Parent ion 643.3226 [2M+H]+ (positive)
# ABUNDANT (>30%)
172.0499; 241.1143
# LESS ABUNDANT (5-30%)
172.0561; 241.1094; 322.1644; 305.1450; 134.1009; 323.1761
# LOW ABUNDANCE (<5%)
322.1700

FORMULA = C18H19N5O
PRECURSOR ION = C36H39N10O2+
FRAGMENTS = 322.1644 C18H20N5O+; 241.1094 C13H13N4O+; 172.0499 C9H6N3O+
RDBE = 12
SMILES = Cn1cccc1C1CCCN1C(=O)c1ccc(-c2ncn[nH]2)cc1
INSTRUMENT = Bruker timsTOF Pro 2
COLLISION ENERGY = 20/40/60 eV combined
CCS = 246.9
